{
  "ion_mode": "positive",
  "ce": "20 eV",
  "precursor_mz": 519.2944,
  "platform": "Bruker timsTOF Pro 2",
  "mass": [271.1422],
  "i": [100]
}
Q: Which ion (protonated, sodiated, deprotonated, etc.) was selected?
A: [2M+Na]+
Q: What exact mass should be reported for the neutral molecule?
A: 248.1525
Q: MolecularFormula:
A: C14H20N2O2
Q: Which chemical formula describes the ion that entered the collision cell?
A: C28H40N4NaO4+
Q: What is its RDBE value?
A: 6
